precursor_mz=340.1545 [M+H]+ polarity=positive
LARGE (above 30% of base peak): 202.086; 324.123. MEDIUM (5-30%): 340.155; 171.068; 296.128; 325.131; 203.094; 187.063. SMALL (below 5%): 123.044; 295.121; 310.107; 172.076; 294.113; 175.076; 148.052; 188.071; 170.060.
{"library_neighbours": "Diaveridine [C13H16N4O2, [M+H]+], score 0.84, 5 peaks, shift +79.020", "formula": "C20H21NO4", "fragments": "325.131 C19H19NO4+, 324.123 C19H18NO4+, 296.128 C18H18NO3+, 202.086 C12H12NO2+, 171.068 C11H9NO+", "neutral_losses": "CH3 (a methyl radical) to 325.131", "class": "Isoquinolines and derivatives / Benzylisoquinolines", "name": "papaverine", "smiles": "COc1ccc(Cc2nccc3cc(OC)c(OC)cc23)cc1OC", "reported_from": "Papaver somniferum, Papaver triniifolium and others", "instrument": "Orbitrap ID-X", "collision_energy": "NCE 45"}
